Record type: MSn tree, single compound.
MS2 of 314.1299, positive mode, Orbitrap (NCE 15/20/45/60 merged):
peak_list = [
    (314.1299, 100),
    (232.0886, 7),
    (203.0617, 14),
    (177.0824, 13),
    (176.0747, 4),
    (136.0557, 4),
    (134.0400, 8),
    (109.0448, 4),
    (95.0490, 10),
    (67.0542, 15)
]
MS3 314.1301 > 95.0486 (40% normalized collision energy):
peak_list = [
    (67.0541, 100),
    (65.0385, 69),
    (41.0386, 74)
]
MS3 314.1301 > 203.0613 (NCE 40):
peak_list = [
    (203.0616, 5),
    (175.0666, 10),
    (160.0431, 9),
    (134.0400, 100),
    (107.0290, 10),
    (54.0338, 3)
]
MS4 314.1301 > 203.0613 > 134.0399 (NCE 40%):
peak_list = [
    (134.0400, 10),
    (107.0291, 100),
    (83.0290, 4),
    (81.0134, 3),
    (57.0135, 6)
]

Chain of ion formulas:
C17H17FN3O2+ -(C11H10FN3O)-> C6H7O+
C17H17FN3O2+ -(C6H9NO)-> C11H8FN2O+
adduct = [M+H]+
formula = C17H16FN3O2
smiles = Cn1nc(-c2ccc(F)cc2)cc1C(=O)NCCc1ccoc1
